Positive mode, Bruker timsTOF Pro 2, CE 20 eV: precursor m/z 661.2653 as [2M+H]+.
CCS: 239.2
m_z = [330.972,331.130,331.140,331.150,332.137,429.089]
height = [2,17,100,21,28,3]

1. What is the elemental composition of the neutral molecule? C14H17F3N4O2
